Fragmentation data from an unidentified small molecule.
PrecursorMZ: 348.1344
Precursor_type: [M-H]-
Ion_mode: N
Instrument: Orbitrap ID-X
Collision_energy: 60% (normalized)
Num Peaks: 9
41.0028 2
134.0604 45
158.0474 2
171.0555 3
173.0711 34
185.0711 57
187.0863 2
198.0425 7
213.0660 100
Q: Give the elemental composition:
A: C20H19N3O3
Q: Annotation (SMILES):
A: CCc1nc(OCC(=O)Nc2cccc(C(C)=O)c2)c2ccccc2n1
